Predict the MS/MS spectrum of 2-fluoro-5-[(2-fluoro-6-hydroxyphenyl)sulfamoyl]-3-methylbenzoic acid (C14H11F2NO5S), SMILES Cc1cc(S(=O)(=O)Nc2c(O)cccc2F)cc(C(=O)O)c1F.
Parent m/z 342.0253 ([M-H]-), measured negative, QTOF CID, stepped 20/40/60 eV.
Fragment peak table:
msms = [(89.040, 3, "C7H5-"), (109.047, 36), (173.008, 100, "C7H6FO2S-"), (216.998, 5, "C8H6FO4S-"), (298.035, 2, "C13H10F2NO3S-"), (342.026, 3, "C14H10F2NO5S-")]
